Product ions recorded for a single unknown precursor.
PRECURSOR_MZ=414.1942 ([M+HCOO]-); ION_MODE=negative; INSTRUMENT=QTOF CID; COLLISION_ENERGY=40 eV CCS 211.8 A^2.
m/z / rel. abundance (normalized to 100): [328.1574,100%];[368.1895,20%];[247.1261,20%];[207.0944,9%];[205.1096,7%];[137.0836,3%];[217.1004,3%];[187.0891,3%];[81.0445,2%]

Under [M+HCOO]-, neutral M equals 414.1942 - 44.9982 = 369.1960 Da.
Accurate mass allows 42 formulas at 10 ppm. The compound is C20H24FN5O (-1.3 ppm, 11 rings plus double bonds).
Interpretation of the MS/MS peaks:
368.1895 C20H23FN5O-, loss of formic acid from the adduct (CH2O2)
328.1574 C17H19FN5O-, loss of C4H6O2
207.0944 C11H12FN2O-, loss of C10H13N3O2
205.1096 C10H13N4O-, loss of C11H12FNO2
137.0836 C6H9N4-, loss of C15H16FNO3
Spectrum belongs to N-[(4,5-dicyclopropyl-4H-1,2,4-triazol-3-yl)methyl]-1-(2-fluorophenyl)pyrrolidine-3-carboxamide (C20H24FN5O); structure given as Fc1ccccc1N1CCC(C(=O)NCc2nnc(C3CC3)n2C2CC2)C1.
Isomers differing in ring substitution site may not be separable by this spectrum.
